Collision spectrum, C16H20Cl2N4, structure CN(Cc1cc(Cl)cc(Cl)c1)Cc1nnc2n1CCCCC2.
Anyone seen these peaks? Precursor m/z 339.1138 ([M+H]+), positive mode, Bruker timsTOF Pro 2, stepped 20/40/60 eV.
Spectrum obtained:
strong (>30%): 158.977 [C7H5Cl2+] 339.115 [C16H21Cl2N4+] 202.019 [C9H10Cl2N+]
medium (5-30%): 138.103 [C7H12N3+]
weak (<5%): 123.000 [C7H4Cl+] 150.103 [C8H12N3+]
CCS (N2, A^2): 170.5
